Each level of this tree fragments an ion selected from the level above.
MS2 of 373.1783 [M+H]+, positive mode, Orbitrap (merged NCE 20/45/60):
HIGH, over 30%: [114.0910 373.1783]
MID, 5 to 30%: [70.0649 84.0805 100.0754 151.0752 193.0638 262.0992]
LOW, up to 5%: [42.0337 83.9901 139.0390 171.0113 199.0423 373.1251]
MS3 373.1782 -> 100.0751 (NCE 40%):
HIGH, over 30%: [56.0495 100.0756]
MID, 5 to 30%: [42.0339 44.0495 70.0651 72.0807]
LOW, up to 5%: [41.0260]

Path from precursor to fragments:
C17H29N2O5S+ -(C12H19NO4S)-> C5H10NO+
Question: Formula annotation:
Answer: C17H28N2O5S
Question: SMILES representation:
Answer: CCOc1cc(S(=O)(=O)NCCN2CCOCC2)c(OCC)cc1C
